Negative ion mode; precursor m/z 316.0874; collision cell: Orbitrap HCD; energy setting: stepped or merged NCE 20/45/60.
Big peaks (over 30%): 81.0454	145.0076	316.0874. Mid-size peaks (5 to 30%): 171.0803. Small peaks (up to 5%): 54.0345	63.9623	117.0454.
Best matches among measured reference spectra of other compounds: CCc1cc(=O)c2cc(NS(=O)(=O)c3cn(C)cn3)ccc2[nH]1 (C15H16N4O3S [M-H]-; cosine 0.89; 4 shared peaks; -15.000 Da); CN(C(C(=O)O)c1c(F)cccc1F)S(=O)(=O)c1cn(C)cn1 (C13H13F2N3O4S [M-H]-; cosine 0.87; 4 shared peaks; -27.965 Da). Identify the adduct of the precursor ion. [M-H]-. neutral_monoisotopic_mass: 317.0946. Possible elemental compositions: C14H15N5O2S (+0.1 ppm), C12H9F2N9 (-0.7 ppm), C10H18ClF2N3O4 (-2.3 ppm); 28 CHNOPSFCl formulas within 5 ppm. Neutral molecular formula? C14H15N5O2S. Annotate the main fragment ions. 171.0803 C10H9N3-; 145.0076 C4H5N2O2S-; 81.0454 C4H5N2-. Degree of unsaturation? 10. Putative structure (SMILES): Cc1cc(NS(=O)(=O)c2cnn(C)c2)n(-c2ccccc2)n1.
